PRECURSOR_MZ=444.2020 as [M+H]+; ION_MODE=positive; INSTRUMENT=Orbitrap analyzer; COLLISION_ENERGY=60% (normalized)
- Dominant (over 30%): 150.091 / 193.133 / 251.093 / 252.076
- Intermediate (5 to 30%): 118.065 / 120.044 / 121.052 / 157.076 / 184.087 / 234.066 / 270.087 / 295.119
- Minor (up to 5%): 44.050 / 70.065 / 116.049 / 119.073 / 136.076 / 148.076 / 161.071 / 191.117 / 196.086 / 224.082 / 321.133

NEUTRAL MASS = 443.1957
PRECURSOR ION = C25H26N5O3+
FRAGMENTS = 295.119 C16H15N4O2+; 252.076 C14H10N3O2+; 251.093 C14H11N4O+; 193.133 C11H17N2O+; 150.091 C9H12NO+
FORMULA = C25H25N5O3
RDBE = 16
GROUPS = amide, methoxy, aniline nitrogen, benzene ring, pyridine, piperazine, pyrazole
SMILES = COc1ccccc1N1CCN(C(=O)c2c[nH]c3c(c(C)nn3-c3ccccc3)c2=O)CC1
